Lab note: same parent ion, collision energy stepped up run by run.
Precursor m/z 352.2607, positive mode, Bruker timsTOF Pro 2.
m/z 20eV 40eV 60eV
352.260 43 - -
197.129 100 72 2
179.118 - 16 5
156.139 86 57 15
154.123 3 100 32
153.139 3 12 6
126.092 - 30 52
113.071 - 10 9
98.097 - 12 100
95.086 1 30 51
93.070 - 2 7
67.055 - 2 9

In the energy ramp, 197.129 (C10H17N2O2+) starts as the base peak and 98.097 (C6H12N+) ends as it.
- By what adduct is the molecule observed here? [M+H]+
- Assign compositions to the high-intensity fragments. 197.129 C10H17N2O2+, 179.118 C10H15N2O+, 156.139 C9H18NO+, 154.123 C9H16NO+, 153.139 C9H17N2+, 126.092 C7H12NO+, 98.097 C6H12N+, 95.086 C7H11+
- Elemental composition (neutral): C19H33N3O3
- Inferred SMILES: O=C1CCCCCN1CCCNC(=O)N1CCOCC2(CCCC2)C1
